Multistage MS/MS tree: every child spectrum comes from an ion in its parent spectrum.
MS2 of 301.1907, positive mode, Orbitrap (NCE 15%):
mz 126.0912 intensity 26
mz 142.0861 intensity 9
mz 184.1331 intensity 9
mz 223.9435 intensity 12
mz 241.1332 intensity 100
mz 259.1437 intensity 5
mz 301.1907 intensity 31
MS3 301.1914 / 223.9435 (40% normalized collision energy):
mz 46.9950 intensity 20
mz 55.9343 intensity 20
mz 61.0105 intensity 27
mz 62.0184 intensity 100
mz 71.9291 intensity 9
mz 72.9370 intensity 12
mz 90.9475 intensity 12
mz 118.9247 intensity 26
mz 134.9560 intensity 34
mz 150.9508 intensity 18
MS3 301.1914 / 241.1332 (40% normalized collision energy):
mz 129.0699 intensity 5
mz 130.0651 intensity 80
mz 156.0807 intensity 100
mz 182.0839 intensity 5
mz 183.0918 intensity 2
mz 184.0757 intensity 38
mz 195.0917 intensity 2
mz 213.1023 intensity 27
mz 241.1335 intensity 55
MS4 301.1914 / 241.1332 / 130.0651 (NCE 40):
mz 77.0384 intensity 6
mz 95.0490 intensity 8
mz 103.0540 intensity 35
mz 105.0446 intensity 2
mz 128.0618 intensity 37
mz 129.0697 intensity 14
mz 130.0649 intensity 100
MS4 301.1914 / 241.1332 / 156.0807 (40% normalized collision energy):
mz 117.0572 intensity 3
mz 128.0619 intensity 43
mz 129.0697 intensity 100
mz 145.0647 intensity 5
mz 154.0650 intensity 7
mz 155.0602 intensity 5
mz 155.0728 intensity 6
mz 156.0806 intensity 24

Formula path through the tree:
C18H25N2O2+, minus C3H8O gives C15H17N2O+, minus C6H9NO gives C9H8N+
C18H25N2O2+, minus C3H8O gives C15H17N2O+, minus C4H7NO gives C11H10N+
1. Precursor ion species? [M+H]+
2. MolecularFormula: C18H24N2O2
3. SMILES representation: CC(C)OCCCN1C(=O)CCC1c1c[nH]c2ccccc12
